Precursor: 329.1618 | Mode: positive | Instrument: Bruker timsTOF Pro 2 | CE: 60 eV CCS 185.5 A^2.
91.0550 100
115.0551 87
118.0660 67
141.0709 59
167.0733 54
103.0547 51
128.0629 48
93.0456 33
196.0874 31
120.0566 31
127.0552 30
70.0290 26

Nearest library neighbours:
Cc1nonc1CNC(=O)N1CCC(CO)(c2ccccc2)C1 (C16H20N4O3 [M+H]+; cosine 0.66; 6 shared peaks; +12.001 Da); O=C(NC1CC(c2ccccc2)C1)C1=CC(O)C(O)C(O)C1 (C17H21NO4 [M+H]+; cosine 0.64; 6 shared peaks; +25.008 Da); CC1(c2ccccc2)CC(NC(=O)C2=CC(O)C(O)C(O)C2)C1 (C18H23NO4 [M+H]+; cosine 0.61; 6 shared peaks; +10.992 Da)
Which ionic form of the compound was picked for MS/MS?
[M+H]+
Candidate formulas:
C14H21FN4O4 (-0.5 ppm), C17H20N4O3 (+3.0 ppm), C12H29ClN4S2 (+7.0 ppm), C14H21F5N2O (-8.8 ppm), C10H25FN6OS2 (+9.1 ppm); 42 CHNOPSFCl formulas within 10 ppm
Give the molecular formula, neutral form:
C17H20N4O3
What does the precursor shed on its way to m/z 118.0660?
C9H13N3O3
What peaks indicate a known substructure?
91.0550 = benzyl/tropylium
Predicted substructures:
amide; alcohol; benzene ring; morpholine
Write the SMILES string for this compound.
O=C(NCCO)c1ccc(N2CCOC(c3ccccc3)C2)nn1
